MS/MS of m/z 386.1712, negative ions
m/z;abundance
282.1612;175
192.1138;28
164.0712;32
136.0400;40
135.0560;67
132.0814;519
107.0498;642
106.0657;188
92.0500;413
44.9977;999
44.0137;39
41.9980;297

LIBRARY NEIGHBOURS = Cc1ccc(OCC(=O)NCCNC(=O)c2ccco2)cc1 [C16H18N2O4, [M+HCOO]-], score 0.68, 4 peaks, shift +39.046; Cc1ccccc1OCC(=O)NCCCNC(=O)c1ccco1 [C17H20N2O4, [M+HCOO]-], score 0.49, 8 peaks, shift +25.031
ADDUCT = [M+HCOO]-
NEUTRAL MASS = 341.1739
FORMULA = C19H23N3O3
GROUPS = amide, benzene ring, pyridine
SMILES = Cc1cccc(OCC(=O)NCCCNC(=O)c2ccc(C)nc2)c1
INSTRUMENT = Orbitrap ID-X
COLLISION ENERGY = NCE 60
